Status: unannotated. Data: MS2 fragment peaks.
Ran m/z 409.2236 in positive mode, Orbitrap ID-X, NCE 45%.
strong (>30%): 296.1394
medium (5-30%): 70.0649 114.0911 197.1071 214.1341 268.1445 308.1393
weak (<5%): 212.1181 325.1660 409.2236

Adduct [M+H]+ -> M = 409.2236 - 1.0073 = 408.2163 Da
5 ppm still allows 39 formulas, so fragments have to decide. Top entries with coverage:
C23H28N4O3 +0.4 ppm, 100%
C16H28N10OS -1.2 ppm, 100%
C16H25FN10O2 +4.2 ppm, 100%
Candidate C23H28N4O3 preferred (+0.4 ppm, RDBE 12); candidates such as C16H28N10OS achieve the same coverage only with more heteroatom kinds.
Explained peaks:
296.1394 C17H18N3O2+, loss of C6H11NO
268.1445 C16H18N3O+, loss of C7H11NO2
197.1071 C13H13N2+, loss of C10H16N2O3
114.0911 C6H12NO+, loss of C17H17N3O2
70.0649 C4H8N+, loss of C19H21N3O3; pyrrolinium (proline/pyrrolidine immonium)
Candidate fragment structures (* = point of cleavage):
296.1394 *C(=O)CC(*)C(=O)N1CCC(c2ccc3cccnc3n2)CC1
197.1071 *CCC(CC*)c1ccc2cccnc2n1
114.0911 *CN(*)C1CCOCC1
Verdict: O=C(C1CC(=O)N(C2CCOCC2)C1)N1CCC(c2ccc3cccnc3n2)CC1 (formula C23H28N4O3).
